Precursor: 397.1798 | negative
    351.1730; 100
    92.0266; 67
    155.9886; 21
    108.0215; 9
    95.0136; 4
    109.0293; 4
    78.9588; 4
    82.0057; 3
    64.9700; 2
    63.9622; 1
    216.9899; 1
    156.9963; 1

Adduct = [M+HCOO]-
Candidate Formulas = C10H24N8O6 (-0.8 ppm), C18H28N2O3S (-1.3 ppm), C8H24ClF3N10 (-2.9 ppm), C11H25FN8O2S (+3.1 ppm), C15H29FN2O4S (-4.6 ppm); 22 CHNOPSFCl formulas within 5 ppm
Formula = C18H28N2O3S
Precursor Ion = C19H29N2O5S-
Fragments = 351.1730 C18H27N2O3S-; 155.9886 C6H4O3S-; 92.0266 C6H4O-
Class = Benzenesulfonamides
Smiles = CC1CCN(CCC2CCCN2S(=O)(=O)c2cccc(O)c2)CC1
Instrument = Orbitrap ID-X, MSn scans merged into one pseudo-MS2
Collision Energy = stepped or merged NCE 15/20/40/60
